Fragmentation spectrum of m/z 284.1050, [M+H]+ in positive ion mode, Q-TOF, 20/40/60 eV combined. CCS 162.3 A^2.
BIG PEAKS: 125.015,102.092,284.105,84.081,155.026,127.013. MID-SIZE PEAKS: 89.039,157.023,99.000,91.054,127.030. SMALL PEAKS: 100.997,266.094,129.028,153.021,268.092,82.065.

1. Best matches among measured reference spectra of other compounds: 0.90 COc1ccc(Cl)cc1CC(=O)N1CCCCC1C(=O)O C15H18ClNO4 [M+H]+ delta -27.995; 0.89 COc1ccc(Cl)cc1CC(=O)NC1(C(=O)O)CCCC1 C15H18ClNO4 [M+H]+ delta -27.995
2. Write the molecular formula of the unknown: C14H18ClNO3
3. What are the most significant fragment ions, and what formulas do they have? 155.026 C8H8ClO+; 127.030 C7H8Cl+; 125.015 C7H6Cl+; 102.092 C5H12NO+; 99.000 C5H4Cl+; 91.054 C7H7+; 89.039 C7H5+; 84.081 C5H10N+
4. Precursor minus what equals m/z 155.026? C6H11NO2
5. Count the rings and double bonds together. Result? 6
6. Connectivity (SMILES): COc1ccc(Cl)cc1CC(=O)N1CCCC(O)C1
